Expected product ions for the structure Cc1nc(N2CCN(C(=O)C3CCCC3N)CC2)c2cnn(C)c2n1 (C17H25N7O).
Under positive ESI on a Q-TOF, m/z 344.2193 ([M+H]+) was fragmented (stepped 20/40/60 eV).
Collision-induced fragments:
strong (>30%): 190.1097 233.1521 344.2206
medium (5-30%): 112.0765 147.0676 216.1253 327.1937
weak (<5%): 84.0820 164.0937
